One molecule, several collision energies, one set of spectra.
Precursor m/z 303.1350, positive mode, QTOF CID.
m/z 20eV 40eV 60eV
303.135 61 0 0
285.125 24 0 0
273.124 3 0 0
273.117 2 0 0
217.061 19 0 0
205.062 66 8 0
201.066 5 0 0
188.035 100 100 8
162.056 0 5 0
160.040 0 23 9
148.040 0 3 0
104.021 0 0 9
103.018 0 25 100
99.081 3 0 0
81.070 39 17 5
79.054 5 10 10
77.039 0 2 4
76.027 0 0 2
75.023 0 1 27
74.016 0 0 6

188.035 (C10H6NO3+) dominates at low energy and 103.018 (C7H3O+) at high energy.
{"adduct": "[M+H]+", "fragments": "285.125 C16H17N2O3+; 217.061 C11H9N2O3+; 205.062 C10H9N2O3+; 188.035 C10H6NO3+; 160.040 C9H6NO2+; 103.018 C7H3O+; 81.070 C6H9+; 79.054 C6H7+", "formula": "C16H18N2O4", "name": "2-methyl-1,3-dioxo-N-[2-(oxolan-2-yl)ethyl]-2,3-dihydro-1H-isoindole-5-carboxamide", "smiles": "CN1C(=O)c2ccc(C(=O)NCCC3CCCO3)cc2C1=O"}
